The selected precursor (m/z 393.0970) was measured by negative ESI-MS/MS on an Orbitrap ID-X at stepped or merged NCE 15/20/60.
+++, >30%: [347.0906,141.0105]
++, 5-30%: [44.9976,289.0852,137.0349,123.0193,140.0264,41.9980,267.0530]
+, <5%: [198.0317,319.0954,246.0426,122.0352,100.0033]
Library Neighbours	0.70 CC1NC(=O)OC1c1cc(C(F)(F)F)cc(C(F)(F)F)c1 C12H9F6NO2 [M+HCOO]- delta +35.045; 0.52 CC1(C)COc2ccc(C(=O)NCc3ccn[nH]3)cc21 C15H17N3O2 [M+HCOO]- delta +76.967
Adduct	[M+HCOO]-
Candidate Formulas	C16H17ClN4O3 (-0.3 ppm), C11H22FO9P (+0.7 ppm), C11H18Cl2N8O (+2.1 ppm), C19H15F3O3 (+4.2 ppm), C25H16S (+4.4 ppm); 54 CHNOPSFCl formulas within 5 ppm
Formula	C16H17ClN4O3
Smiles	c1(Cl)ccc(OCC(=O)NCCNC(=O)c2cnccn2)cc1C
